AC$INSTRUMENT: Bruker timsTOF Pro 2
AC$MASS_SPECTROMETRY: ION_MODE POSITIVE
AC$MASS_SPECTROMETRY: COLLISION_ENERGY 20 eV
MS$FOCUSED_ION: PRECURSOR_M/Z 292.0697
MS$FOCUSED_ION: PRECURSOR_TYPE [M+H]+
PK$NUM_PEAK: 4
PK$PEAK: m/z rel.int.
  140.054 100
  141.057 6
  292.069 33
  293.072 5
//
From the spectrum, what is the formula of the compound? C12H13N5S2
Rings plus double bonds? 9
Compound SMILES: n1cc(C#N)c(N)nc1SCc1csc(CCC)n1
